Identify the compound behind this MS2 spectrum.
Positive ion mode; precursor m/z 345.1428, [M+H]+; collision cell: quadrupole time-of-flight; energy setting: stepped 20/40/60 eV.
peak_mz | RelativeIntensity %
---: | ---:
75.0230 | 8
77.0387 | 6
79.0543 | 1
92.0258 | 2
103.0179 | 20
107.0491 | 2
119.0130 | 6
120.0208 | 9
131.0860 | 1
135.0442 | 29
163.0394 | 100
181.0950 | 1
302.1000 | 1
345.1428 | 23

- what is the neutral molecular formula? C16H19F3N2O3
- Substructure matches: ester; amide; methoxy; tertiary amine; benzene ring; piperazine; trifluoromethyl
- In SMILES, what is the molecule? COC(=O)c1ccc(C(=O)N2CCN(C(C)C(F)(F)F)CC2)cc1
